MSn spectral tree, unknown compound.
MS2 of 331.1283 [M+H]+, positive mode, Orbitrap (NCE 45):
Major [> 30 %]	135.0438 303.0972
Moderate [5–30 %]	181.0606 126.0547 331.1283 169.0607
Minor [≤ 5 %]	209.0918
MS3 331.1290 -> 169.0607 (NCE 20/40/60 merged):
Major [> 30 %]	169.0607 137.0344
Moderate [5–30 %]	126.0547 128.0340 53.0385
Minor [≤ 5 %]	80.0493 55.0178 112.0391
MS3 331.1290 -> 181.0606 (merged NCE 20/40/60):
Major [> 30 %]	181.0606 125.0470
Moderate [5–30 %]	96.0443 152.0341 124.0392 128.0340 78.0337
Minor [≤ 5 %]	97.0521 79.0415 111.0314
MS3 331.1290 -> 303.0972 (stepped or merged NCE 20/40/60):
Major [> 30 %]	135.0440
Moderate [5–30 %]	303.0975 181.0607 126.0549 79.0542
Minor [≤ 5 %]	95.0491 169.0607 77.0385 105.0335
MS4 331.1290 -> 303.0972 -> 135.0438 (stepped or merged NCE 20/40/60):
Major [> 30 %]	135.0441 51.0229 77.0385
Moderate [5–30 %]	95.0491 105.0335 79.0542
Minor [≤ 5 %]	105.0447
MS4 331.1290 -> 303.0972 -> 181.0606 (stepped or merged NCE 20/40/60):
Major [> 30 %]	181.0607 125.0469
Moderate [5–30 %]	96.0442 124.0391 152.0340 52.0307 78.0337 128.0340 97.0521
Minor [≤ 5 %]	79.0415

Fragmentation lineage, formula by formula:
C17H19N2O5+ -(C10H10O2)-> C7H9N2O3+
C17H19N2O5+ -(C9H10O2)-> C8H9N2O3+
C17H19N2O5+ -(C2H4)-> C15H15N2O5+ -(C7H8N2O3)-> C8H7O2+
C17H19N2O5+ -(C2H4)-> C15H15N2O5+ -(C7H6O2)-> C8H9N2O3+
Formula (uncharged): C17H18N2O5
Inferred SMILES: C1Oc2ccc(CNC(=O)c3cc(=O)c(OCC)cn3C)cc2O1
